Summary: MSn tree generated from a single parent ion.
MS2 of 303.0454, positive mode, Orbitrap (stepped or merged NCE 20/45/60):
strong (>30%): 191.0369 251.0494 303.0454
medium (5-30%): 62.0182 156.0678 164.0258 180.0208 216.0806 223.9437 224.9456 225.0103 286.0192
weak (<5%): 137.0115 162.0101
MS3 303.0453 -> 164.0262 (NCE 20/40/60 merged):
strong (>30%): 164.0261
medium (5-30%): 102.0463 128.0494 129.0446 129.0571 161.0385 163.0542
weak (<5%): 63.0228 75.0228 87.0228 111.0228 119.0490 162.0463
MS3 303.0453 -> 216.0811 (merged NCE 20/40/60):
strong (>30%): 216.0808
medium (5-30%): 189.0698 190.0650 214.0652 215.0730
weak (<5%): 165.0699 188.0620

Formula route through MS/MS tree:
C16H13Cl2N2+ -(C7H6ClN)-> C9H7ClN+
C16H13Cl2N2+ -(Cl2H3N)-> C16H10N+
Question: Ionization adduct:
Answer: [M+H]+
Question: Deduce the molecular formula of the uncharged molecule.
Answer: C16H12Cl2N2
Question: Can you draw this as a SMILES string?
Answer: Nc1nc2cc(Cl)ccc2cc1Cc1ccc(Cl)cc1
Question: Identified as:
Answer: 7-chloro-3-(4-chlorobenzyl)-2-quinolinamine
